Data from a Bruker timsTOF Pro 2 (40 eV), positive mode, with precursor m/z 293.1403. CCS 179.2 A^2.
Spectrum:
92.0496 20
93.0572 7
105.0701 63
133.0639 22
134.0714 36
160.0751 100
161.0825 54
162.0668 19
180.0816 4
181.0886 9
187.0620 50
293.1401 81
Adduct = [M+H]+
Formula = C17H16N4O
Smiles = Cc1ccccc1CC(=O)Nc1cccc(-n2cnnc2)c1
